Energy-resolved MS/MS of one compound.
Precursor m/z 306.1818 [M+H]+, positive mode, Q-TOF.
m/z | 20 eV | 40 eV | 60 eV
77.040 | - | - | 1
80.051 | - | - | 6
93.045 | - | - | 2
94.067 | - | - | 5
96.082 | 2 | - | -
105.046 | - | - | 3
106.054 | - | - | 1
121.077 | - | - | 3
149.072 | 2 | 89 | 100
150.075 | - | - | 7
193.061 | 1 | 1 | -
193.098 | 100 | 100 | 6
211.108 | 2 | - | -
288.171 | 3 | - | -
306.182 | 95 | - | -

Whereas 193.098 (C10H13N2O2+) is the most intense fragment under gentle conditions, 149.072 (C8H9N2O+) prevails under harsh ones.
fragments: 193.098 C10H13N2O2+; 149.072 C8H9N2O+
formula: C16H23N3O3
smiles: c12c(C(=O)N3CC(O)(C4CC4)C3)nn(C)c1C(C)OC(C)C2
